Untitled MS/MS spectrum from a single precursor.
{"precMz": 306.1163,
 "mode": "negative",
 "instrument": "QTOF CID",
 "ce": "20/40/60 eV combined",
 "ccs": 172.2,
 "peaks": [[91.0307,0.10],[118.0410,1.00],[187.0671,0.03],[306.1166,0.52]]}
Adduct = [M-H]-
Neutral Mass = 307.1233
Precursor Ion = C17H13FN5-
Fragments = 118.0410 C6H4N3-
Formula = C17H14FN5
Rdbe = 13
Groups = benzene ring; pyridine; aryl fluoride
Smiles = n1c(NC(C)c2nnc3ccccn23)ccc2ccc(F)cc12
Name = 7-fluoro-N-(1-{[1,2,4]triazolo[4,3-a]pyridin-3-yl}ethyl)quinolin-2-amine
